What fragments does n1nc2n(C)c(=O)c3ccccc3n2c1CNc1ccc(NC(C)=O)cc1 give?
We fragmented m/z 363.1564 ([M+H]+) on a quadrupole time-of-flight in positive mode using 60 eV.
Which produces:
-----
201.0782: 100% "C10H9N4O+"
116.0503: 98% "C8H6N+"
144.0455: 83% "C9H6NO+"
121.0768: 49% "C7H9N2+"
132.0450: 35% "C8H6NO+"
130.0294: 28% "C8H4NO+"
186.0544: 25%
145.0426: 22%
163.0873: 20% "C9H11N2O+"
93.0578: 17% "C6H7N+"
89.0393: 16% "C7H5+"
130.0660: 16%
104.0261: 14%
185.0723: 13%
102.0347: 13% "C7H4N+"
94.0657: 12% "C6H8N+"
-----
